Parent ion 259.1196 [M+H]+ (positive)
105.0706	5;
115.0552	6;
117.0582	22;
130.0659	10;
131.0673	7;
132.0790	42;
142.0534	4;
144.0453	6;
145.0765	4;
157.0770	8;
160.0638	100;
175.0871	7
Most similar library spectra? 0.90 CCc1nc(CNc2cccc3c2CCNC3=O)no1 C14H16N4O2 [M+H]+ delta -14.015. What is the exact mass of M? 258.1117. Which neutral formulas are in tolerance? C7H20Cl2N6 (-1.3 ppm), C10H15FN4O3 (-1.9 ppm), C13H14N4O2 (+2.5 ppm), C7H16F2N4O4 (-6.3 ppm), C12H18O6 (+7.7 ppm); 16 CHNOPSFCl formulas within 10 ppm. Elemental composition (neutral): C13H14N4O2. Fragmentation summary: 160.0638 C9H8N2O+; 130.0659 C9H8N+; 117.0582 C8H7N+. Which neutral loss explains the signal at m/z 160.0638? C4H7N2O. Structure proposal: Cc1nc(CNc2cccc3c2CCNC3=O)no1. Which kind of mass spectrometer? Bruker timsTOF Pro 2. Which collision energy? 40 eV. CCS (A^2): 161.4.
